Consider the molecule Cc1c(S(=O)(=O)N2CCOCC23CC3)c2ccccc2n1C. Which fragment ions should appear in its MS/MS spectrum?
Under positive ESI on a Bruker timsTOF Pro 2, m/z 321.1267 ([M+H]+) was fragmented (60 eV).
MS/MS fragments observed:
77.039 12 C6H5+
89.039 3
91.055 26
115.055 20 C9H7+
116.048 3
117.058 44
118.066 14
127.054 3 C10H7+
127.059 2
130.065 5 C9H8N+
131.071 6
132.081 16 C9H10N+
142.065 9 C10H8N+
143.073 18 C10H9N+
144.045 5
144.082 72 C10H10N+
145.053 11
158.062 3
158.092 3
160.076 100
